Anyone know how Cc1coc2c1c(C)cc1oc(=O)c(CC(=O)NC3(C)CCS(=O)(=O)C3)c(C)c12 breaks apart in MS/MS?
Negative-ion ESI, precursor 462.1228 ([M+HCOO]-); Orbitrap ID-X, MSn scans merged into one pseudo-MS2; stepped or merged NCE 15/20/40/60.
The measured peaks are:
mz = [41.9982, 44.9977, 67.0185, 145.0654, 197.0963, 199.0756, 213.0912, 241.0858, 284.0913, 416.1156]
intensity = [4, 29, 4, 3, 5, 100, 10, 74, 6, 55]
